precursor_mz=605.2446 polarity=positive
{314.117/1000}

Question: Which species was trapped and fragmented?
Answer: [2M+Na]+
Question: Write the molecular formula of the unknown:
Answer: C16H18FNO3
Question: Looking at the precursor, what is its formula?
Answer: C32H36F2N2NaO6+
Question: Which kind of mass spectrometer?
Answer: Bruker timsTOF Pro 2
Question: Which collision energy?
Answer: 40 eV
Question: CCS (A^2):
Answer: 234.8
